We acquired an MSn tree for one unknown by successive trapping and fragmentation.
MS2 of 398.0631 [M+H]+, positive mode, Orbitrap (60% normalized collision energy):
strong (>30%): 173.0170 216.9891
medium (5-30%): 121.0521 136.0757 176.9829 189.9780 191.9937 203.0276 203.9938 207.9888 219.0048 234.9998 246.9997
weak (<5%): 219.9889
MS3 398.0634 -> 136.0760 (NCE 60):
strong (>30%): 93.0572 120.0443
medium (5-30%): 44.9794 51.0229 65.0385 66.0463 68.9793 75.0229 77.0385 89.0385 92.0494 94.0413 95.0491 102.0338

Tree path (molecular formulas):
C19H16N3O3S2+ -(C11H6N2O2S2)-> C8H10NO+
Q: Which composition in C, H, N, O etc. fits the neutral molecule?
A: C19H15N3O3S2
Q: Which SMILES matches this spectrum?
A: COc1ccccc1NC(=O)Cn1cnc2scc(-c3cccs3)c2c1=O
